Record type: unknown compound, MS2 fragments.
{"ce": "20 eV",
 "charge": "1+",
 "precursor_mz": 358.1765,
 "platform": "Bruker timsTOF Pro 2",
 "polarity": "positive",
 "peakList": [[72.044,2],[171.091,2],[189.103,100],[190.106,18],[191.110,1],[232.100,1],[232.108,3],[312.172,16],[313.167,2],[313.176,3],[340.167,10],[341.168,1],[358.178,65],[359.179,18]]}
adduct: [M+H]+
neutral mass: 357.1689
precursor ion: C19H24N3O4+
formula: C19H23N3O4
smiles: N#Cc1cccc(C2CN(C(=O)NC3CCC(C(=O)O)CC3)CCO2)c1
